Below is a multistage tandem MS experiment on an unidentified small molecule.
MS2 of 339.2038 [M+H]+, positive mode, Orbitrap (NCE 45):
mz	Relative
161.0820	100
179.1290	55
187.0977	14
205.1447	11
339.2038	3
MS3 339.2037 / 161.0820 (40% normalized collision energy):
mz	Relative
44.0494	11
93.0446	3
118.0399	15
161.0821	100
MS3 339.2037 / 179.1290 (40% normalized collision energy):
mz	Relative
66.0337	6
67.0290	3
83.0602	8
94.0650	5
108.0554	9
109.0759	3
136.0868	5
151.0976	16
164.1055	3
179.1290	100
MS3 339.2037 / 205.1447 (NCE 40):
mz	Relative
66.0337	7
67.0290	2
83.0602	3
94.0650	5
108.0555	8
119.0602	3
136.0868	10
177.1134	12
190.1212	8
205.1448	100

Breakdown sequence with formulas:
C17H23N8+, minus C9H14N4 gives C8H9N4+
C17H23N8+, minus C8H8N4 gives C9H15N4+
C17H23N8+, minus C6H6N4 gives C11H17N4+
1. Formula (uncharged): C17H22N8
2. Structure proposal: CCNc1cc(C)nc(N2CCN(c3ncnc4[nH]ccc34)CC2)n1
3. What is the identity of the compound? N-ethyl-6-methyl-2-(4-{7H-pyrrolo[2,3-d]pyrimidin-4-yl}piperazin-1-yl)pyrimidin-4-amine
